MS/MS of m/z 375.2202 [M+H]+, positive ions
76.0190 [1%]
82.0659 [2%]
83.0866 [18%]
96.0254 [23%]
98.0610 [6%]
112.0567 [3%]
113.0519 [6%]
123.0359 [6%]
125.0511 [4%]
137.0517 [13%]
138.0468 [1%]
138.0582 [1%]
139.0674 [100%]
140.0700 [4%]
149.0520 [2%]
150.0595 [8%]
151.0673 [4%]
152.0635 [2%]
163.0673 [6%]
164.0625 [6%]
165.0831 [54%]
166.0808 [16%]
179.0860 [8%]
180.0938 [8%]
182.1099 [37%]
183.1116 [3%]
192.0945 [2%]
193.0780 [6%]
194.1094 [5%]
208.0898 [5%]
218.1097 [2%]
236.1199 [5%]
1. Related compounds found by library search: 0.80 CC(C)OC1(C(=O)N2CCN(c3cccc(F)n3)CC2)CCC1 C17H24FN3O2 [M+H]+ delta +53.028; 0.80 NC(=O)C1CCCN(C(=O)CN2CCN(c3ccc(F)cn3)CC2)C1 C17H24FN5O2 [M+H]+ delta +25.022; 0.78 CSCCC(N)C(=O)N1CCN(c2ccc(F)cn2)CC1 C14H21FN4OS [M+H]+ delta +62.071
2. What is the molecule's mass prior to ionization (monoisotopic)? 374.2118
3. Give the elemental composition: C20H27FN4O2
4. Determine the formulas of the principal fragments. 182.1099 C9H13FN3+; 180.0938 C9H11FN3+; 165.0831 C9H10FN2+; 150.0595 C8H7FN2+; 139.0674 C7H8FN2+; 137.0517 C7H6FN2+; 96.0254 C5H3FN+; 83.0866 C6H11+
5. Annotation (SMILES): O=C(C1CN(C(=O)C2CCCCC2)C1)N1CCN(c2ccc(F)cn2)CC1
6. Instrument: Bruker timsTOF Pro 2
7. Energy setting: 60 eV
8. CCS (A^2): 188.1
